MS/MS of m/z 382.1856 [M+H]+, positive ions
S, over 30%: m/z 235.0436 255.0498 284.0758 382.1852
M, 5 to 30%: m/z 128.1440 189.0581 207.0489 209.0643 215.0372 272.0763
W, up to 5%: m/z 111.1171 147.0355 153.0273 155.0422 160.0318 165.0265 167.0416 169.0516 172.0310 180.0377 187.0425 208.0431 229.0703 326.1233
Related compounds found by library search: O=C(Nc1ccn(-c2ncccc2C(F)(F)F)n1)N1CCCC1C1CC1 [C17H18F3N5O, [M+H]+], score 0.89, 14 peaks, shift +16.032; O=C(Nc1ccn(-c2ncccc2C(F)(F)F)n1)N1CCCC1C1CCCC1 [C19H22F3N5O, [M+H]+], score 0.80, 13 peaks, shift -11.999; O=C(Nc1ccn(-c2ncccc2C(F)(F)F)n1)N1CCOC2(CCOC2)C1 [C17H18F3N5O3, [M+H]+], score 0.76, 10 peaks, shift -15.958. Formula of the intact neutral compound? C18H22F3N5O. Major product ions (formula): 284.0758 C11H9F3N5O+, 255.0498 C10H6F3N4O+, 235.0436 C10H5F2N4O+. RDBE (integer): 9. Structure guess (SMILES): CC(C)C1N(C(=O)Nc2ccn(-c3ncccc3C(F)(F)F)n2)CC1(C)C. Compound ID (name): 3,3-dimethyl-2-(propan-2-yl)-N-{1-[3-(trifluoromethyl)pyridin-2-yl]-1H-pyrazol-3-yl}azetidine-1-carboxamide. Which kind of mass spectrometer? Bruker timsTOF Pro 2. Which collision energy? stepped 20/40/60 eV. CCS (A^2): 187.9.
